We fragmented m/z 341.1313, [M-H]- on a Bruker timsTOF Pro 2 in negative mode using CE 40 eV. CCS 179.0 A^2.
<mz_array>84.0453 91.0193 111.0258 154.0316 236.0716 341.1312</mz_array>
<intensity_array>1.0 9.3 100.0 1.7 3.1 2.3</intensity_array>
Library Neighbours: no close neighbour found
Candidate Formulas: C20H23O3P (+0.3 ppm), C19H19FN2O3 (+1.8 ppm), C12H16F2N8O2 (+6.3 ppm), C17H19ClN6 (+7.6 ppm), C17H18F4N2O (+8.9 ppm); 65 CHNOPSFCl formulas within 10 ppm
Formula: C19H19FN2O3
Fragments: 236.0716 C15H10NO2-; 111.0258 C6H4FO-; 91.0193 C6H3O-
Name: 2-fluoro-6-hydroxy-N-({2-[(2-oxopyrrolidin-1-yl)methyl]phenyl}methyl)benzamide
Smiles: O=C(NCc1ccccc1CN1CCCC1=O)c1c(O)cccc1F
